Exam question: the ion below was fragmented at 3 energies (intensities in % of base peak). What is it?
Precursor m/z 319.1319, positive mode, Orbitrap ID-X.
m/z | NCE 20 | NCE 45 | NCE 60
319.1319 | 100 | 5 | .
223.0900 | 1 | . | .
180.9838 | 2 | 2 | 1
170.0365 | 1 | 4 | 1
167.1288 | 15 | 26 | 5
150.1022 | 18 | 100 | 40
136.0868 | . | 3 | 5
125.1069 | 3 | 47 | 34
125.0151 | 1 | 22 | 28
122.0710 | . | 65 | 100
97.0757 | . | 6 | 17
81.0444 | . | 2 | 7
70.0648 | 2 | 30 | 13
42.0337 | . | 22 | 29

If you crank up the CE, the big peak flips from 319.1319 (C16H20ClN4O+) to 122.0710 (C6H8N3+).
Precursor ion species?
[M+H]+
Top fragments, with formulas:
167.1288 C8H15N4+, 150.1022 C8H12N3+, 125.1069 C7H13N2+, 125.0151 C7H6Cl+, 122.0710 C6H8N3+, 97.0757 C5H9N2+, 42.0337 C2H4N+
Which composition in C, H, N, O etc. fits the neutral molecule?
C16H19ClN4O
Inferred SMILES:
Cc1c(C=NNC(=O)Cc2ccc(Cl)cc2)c(C)nn1CC
